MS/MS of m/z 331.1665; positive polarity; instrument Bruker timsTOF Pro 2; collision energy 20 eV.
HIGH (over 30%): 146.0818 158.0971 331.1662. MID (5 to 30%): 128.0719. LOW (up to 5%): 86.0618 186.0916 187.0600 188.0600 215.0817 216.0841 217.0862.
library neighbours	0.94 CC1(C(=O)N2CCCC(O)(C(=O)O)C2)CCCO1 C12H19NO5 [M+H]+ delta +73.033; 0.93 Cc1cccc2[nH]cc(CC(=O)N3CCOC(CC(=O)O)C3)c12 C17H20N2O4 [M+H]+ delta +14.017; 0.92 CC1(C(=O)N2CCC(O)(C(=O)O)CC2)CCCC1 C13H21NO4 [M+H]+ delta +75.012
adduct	[M+H]+
candidate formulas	C11H19F5N6 (+0.3 ppm), C13H25F3N2O2S (+1.0 ppm), C10H24ClFN6O3 (+3.0 ppm), C18H22N2O4 (+3.8 ppm), C18H25ClF2O (+9.2 ppm); 48 CHNOPSFCl formulas within 10 ppm
formula	C18H22N2O4
groups	carboxylic acid, amide, benzene ring, indole, morpholine
smiles	CCc1cccc2c(CC(=O)N3CCOC(CC(=O)O)C3)c[nH]c12
name	2-{4-[2-(7-ethyl-1H-indol-3-yl)acetyl]morpholin-2-yl}acetic acid
